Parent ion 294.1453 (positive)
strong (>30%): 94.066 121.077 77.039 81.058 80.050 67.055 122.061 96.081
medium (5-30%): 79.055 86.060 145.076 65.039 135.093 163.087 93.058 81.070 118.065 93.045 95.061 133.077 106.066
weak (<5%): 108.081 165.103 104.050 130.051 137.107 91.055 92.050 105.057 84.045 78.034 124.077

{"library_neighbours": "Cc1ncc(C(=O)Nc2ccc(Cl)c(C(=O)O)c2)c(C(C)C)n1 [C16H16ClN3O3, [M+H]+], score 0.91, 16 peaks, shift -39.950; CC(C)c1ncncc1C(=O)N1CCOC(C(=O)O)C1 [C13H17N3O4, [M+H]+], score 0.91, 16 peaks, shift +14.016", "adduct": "[M+H]+", "neutral_mass": "293.1376", "formula": "C14H19N3O4", "fragments": "163.087 C9H11N2O+; 145.076 C9H9N2+; 135.093 C8H11N2+; 121.077 C7H9N2+; 118.065 C8H8N+; 95.061 C5H7N2+; 93.045 C5H5N2+; 86.060 C4H8NO+", "smiles": "Cc1ncc(C(=O)N2CCOC(C(=O)O)C2)c(C(C)C)n1", "name": "4-[2-methyl-4-(propan-2-yl)pyrimidine-5-carbonyl]morpholine-2-carboxylic acid", "instrument": "Bruker timsTOF Pro 2", "collision_energy": "60 eV", "ccs": "168.1"}
